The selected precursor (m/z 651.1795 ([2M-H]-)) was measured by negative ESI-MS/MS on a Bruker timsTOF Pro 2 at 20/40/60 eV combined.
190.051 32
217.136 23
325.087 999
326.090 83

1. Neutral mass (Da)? 326.0936
2. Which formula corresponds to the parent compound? C14H18N2O5S
3. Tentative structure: CN1CCC(C(=O)NCCc2ccc(C(=O)O)cc2)S1(=O)=O
4. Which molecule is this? 4-{2-[(2-methyl-1,1-dioxo-1lambda6,2-thiazolidin-5-yl)formamido]ethyl}benzoic acid
